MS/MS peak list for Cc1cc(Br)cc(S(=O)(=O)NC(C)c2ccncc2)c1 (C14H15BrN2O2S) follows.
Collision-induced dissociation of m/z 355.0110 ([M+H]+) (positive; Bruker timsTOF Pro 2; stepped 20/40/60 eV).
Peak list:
79.042 6 C5H5N+
80.050 19 C5H6N+
94.066 16 C6H8N+
104.050 3 C7H6N+
107.061 3 C6H7N2+
121.077 100 C7H9N2+
355.012 35 C14H16BrN2O2S+
